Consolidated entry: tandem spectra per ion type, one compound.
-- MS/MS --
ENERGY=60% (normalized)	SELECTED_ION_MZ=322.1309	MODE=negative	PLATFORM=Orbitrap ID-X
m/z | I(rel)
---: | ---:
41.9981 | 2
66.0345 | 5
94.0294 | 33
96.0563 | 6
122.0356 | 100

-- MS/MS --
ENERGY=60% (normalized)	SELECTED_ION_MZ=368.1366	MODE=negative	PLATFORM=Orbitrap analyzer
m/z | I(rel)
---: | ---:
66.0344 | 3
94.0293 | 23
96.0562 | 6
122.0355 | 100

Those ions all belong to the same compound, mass 323.1382 from 322.1309 as [M-H]-; 323.1384 from 368.1366 as [M+HCOO]-.
Write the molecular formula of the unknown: C17H17N5O2. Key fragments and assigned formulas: from the [M-H]- precursor, 122.0356 C5H4N3O-, 96.0563 C4H6N3-, 94.0294 C5H4NO-, 66.0345 C4H4N-. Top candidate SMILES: Cc1cn[nH]c1NC(=O)Nc1ccc(Cn2ccccc2=O)cc1.
